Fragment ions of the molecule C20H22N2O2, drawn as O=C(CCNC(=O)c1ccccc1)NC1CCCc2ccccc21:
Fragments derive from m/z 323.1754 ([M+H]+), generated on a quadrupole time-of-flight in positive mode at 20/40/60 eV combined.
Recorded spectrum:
77.039 / 7 (C6H5+)
91.054 / 32 (C7H7+)
105.034 / 38 (C7H5O+)
115.055 / 3 (C9H7+)
116.062 / 7 (C9H8+)
129.070 / 6 (C10H9+)
131.086 / 100 (C10H11+)
134.061 / 5 (C8H8NO+)
176.071 / 48 (C10H10NO2+)
193.098 / 12 (C10H13N2O2+)
CCS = 185.9
